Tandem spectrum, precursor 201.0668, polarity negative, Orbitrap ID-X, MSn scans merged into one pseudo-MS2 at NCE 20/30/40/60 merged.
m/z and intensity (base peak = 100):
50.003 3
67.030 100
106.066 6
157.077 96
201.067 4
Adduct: [M-H]-
Candidate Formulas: C11H10N2O2 (-0.7 ppm), C8H14ClF3 (+2.3 ppm), C6H11ClN6 (+3.5 ppm)
Formula: C11H10N2O2
Precursor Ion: C11H9N2O2-
Rdbe: 8
Name: 4-(1H-imidazol-1-yl)-2-methylbenzoic acid
Smiles: Cc1cc(-n2ccnc2)ccc1C(=O)O
